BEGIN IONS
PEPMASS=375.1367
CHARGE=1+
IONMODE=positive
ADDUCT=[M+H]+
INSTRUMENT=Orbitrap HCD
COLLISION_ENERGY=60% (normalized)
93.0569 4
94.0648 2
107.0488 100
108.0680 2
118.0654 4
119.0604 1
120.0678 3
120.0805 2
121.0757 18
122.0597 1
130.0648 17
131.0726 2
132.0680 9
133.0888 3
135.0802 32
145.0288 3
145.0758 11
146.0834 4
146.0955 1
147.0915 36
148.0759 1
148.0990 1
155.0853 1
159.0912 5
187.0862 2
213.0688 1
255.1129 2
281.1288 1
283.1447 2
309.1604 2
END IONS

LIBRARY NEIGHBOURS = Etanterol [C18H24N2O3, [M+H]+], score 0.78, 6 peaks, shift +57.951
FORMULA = C19H22N2O4S
FRAGMENTS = 159.0912 C10H11N2+, 147.0915 C9H11N2+, 145.0758 C9H9N2+, 135.0802 C9H11O+, 132.0680 C8H8N2+, 130.0648 C9H8N+, 121.0757 C7H9N2+, 107.0488 C7H7O+
SMILES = CCOc1ccc(CC(=O)Nc2ccc(N3CCCS3(=O)=O)cc2)cc1
